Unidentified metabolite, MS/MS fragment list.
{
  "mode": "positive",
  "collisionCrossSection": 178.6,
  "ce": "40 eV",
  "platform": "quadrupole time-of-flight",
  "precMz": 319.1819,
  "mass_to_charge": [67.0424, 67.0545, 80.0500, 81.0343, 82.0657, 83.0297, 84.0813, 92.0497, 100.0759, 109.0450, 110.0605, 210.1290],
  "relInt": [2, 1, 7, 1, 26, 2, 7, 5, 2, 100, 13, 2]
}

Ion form [M+H]+; neutral M computed as 319.1819 - 1.0073 = 318.1746.
Of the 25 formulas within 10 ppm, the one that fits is C18H23FN2O2 (+0.8 ppm, RDBE 8).
Annotated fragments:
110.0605 C6H8NO+, loss of C12H16FNO
109.0450 C7H6F+, loss of C11H18N2O2; fluorobenzyl
92.0497 C6H6N+, loss of C12H18FNO2
84.0813 C5H10N+, loss of C13H14FNO2; tetrahydropyridinium (piperidine type)
82.0657 C5H8N+, loss of C13H16FNO2
80.0500 C5H6N+, loss of C13H18FNO2
Pieces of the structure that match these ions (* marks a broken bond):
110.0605 *C(=O)C1C2CNCC21
109.0450 *Cc1ccc(F)cc1
84.0813 *C1C2CNCC12
82.0657 *C1C2CNCC12
The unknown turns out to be (1R,5S,6R)-6-{4-[(4-fluorophenyl)methoxy]piperidine-1-carbonyl}-3-azabicyclo[3.1.0]hexane; its formula is C18H23FN2O2 and its SMILES is O=C(C1C2CNCC21)N1CCC(OCc2ccc(F)cc2)CC1.
